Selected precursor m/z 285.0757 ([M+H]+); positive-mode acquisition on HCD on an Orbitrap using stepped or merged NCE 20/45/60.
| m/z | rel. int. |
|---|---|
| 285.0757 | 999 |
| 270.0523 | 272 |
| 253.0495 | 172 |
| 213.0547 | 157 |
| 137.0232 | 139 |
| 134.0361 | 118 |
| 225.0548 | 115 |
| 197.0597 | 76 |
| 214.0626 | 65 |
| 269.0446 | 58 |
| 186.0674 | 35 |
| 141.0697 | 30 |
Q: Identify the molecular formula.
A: C16H12O5
Q: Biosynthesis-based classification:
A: Shikimates and Phenylpropanoids / Isoflavonoids / Isoflavones
Q: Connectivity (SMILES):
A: COc1cc(-c2coc3cc(O)ccc3c2=O)ccc1O
Q: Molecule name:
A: 3'-Methoxydaidzein
Q: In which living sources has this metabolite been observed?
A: Dalbergia odorifera, Tephrosia purpurea, Tephrosia pumila and 4 more
